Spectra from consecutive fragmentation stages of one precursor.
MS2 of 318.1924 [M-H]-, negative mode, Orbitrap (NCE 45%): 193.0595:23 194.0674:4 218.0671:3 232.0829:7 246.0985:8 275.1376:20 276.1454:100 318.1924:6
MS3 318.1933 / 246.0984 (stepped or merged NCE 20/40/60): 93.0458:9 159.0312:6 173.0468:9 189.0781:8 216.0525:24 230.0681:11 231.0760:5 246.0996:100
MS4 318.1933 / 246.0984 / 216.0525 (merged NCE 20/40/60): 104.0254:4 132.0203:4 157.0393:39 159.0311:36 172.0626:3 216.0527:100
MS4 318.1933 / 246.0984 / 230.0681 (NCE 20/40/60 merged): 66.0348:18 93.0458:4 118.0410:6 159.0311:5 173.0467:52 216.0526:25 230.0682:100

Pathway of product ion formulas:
C16H24N5O2-, minus C5H12 gives C11H12N5O2-, minus C2H6 gives C9H6N5O2-
C16H24N5O2-, minus C5H12 gives C11H12N5O2-, minus CH4 gives C10H8N5O2-
formula	C16H25N5O2
smiles	CC(C)n1c(NC2CCCCC2)nc2c1c(=O)n(C)c(=O)n2C
